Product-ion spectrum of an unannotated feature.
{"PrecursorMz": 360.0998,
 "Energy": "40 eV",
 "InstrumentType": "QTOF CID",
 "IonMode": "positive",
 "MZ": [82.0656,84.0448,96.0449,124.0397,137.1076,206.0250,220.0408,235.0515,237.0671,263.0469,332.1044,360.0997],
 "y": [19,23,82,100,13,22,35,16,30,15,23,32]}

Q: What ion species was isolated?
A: [M+H]+
Q: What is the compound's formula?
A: C15H16F3N3O2S
Q: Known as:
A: 1-(2,4-dimethyl-1,3-oxazole-5-carbonyl)-4-[4-(trifluoromethyl)-1,3-thiazol-2-yl]piperidine
Q: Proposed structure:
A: C1CN(C(=O)c2oc(C)nc2C)CCC1c1nc(C(F)(F)F)cs1
